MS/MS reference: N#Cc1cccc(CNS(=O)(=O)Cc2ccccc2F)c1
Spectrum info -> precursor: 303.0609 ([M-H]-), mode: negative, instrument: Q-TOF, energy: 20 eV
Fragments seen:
- abundant (over 30%): 235.0879, 303.0619
- less abundant (5 to 30%): 116.0502, 167.0044, 217.0774, 173.0080, 109.0461, 207.0925, 102.0348, 219.0927, 194.0153
CCS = 168.2
